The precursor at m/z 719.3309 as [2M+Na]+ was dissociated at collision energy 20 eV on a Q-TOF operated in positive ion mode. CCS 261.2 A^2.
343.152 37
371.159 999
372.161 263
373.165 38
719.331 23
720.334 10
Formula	C19H20N6O
Precursor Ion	C38H40N12NaO2+
Smiles	CC(C(=O)N1CCN(C)c2ccccc21)n1nnc(-c2ccccc2)n1
Name	1-(4-methyl-1,2,3,4-tetrahydroquinoxalin-1-yl)-2-(5-phenyl-2H-1,2,3,4-tetrazol-2-yl)propan-1-one
